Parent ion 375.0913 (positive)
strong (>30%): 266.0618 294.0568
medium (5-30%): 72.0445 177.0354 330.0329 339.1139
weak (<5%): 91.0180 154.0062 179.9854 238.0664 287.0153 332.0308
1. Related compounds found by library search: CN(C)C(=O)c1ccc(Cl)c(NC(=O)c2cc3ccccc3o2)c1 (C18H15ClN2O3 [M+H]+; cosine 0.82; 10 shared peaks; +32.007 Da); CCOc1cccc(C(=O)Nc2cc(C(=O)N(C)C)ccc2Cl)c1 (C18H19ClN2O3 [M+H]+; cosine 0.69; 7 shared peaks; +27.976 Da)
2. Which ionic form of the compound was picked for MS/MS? [M+H]+
3. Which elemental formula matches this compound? C19H16ClFN2O3
4. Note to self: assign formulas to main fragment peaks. 330.0329 C17H10ClFNO3+; 294.0568 C17H9FNO3+; 266.0618 C16H9FNO2+; 177.0354 C10H6FO2+; 72.0445 C3H6NO+
5. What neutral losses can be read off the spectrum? C2H7N (dimethylamine or ethylamine) to 330.0329
6. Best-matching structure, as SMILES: Cc1c(C(=O)Nc2cc(C(=O)N(C)C)ccc2Cl)oc2c(F)cccc12
7. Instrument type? Bruker timsTOF Pro 2
8. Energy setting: 40 eV
9. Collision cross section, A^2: 191.6
